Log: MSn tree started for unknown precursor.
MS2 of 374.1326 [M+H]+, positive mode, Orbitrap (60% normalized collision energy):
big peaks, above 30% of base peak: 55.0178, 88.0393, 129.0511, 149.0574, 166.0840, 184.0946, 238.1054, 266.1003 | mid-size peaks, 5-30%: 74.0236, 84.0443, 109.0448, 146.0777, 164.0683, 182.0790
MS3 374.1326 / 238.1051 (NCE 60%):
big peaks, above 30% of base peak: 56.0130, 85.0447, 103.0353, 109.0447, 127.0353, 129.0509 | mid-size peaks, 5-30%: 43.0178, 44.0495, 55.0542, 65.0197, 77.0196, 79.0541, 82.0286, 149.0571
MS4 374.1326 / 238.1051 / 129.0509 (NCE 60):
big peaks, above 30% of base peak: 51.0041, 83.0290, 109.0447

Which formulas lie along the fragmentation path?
C16H19F3N3O4+, minus C6H4N2O2 gives C10H15F3NO2+, minus C3H8FNO2 gives C7H7F2+
Q: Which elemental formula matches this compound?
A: C16H18F3N3O4
Q: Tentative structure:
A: O=C(CCc1nc(-c2ccoc2)no1)N1CCCC(O)(C(F)(F)F)CC1
